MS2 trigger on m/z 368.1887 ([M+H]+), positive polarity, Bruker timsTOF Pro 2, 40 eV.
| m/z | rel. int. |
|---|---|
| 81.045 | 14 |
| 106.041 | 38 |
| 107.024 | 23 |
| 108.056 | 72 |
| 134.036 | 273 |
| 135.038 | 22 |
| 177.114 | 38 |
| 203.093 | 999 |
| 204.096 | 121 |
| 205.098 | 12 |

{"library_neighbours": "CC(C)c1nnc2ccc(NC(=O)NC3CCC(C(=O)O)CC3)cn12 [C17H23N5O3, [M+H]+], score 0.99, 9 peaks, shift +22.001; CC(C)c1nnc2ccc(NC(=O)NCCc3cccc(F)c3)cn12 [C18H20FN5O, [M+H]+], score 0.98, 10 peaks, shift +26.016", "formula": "C20H22FN5O", "fragments": "203.093 C10H11N4O+, 177.114 C9H13N4+", "smiles": "CC(C)c1nnc2ccc(NC(=O)NC3CC(c4cccc(F)c4)C3)cn12"}
